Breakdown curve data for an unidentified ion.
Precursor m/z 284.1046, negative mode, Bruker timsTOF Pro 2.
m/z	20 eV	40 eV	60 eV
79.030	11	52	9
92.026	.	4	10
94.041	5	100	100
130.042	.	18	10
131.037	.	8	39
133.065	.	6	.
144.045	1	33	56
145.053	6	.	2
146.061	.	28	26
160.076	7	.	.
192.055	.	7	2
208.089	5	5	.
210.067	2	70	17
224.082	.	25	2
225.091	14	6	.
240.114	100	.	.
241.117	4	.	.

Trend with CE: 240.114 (C14H14N3O-) dominant early, 94.041 (C4H4N3-) dominant late.
adduct	[M-H]-
formula	C15H15N3O3
smiles	COc1cccc2c1CCN(c1ncncc1C(=O)O)C2
